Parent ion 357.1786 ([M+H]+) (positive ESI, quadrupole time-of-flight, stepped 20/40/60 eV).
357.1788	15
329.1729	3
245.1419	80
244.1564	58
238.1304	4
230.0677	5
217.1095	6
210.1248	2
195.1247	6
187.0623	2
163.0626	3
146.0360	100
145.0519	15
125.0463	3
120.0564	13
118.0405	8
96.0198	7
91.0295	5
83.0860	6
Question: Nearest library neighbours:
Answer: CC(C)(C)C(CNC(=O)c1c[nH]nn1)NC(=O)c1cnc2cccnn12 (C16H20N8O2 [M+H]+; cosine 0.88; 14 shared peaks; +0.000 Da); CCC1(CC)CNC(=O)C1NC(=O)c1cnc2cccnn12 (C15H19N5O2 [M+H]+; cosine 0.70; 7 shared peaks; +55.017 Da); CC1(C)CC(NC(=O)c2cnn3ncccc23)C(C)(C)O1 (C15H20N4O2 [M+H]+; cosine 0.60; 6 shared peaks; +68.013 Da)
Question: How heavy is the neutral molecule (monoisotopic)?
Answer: 356.1709
Question: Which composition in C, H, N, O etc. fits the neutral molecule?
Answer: C16H20N8O2
Question: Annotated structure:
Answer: c1cnn2c(C(=O)NC(CCNC(=O)c3c[nH]nn3)C(C)C)cnc2c1
Question: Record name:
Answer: N-[(3R)-4-methyl-1-[(1H-1,2,3-triazol-4-yl)formamido]pentan-3-yl]imidazo[1,2-b]pyridazine-3-carboxamide
